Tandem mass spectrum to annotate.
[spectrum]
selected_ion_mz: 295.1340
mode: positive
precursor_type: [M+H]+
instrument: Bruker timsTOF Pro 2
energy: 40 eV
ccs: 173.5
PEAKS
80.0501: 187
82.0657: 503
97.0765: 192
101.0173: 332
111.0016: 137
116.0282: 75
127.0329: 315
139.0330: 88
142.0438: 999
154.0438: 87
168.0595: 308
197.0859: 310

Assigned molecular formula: C12H18N6OS
Elucidated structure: CCc1noc(CN2CCN(c3nc(C)ns3)CC2)n1
